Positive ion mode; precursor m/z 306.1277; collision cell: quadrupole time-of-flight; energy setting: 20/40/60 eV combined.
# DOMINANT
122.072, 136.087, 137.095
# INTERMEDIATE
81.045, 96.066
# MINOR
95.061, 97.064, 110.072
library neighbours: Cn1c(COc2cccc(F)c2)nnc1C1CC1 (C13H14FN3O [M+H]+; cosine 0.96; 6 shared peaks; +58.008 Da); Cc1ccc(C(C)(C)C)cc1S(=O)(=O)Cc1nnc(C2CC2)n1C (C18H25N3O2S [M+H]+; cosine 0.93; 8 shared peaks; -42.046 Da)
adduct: [M+H]+
candidate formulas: C12H20FN3O3S (-1.7 ppm), C15H19N3O2S (+2.1 ppm), C12H23N3O2S2 (-9.0 ppm); 40 CHNOPSFCl formulas within 10 ppm
formula: C15H19N3O2S
smiles: COCc1ccc(S(=O)Cc2nnc(C3CC3)n2C)cc1
